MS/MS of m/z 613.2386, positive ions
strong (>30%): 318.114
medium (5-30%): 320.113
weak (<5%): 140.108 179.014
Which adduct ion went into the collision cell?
[2M+Na]+
Which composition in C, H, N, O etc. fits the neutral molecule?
C15H21NO3S
Identify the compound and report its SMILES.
Cc1ccc(S(=O)(=O)CC(C)NC(=O)CC2CC2)cc1
Instrument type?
Bruker timsTOF Pro 2
CE:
20/40/60 eV combined
CCS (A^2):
251.8
